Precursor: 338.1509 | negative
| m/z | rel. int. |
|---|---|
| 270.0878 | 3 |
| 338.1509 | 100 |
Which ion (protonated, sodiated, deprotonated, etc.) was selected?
[M-H]-
Formula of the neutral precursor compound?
C19H21N3O3
Double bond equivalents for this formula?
11
Inferred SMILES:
C1CCCC1Oc1cc(C(=O)Nc2cccc(NC(C)=O)c2)ccn1
MS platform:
Orbitrap ID-X
Energy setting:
NCE 20%
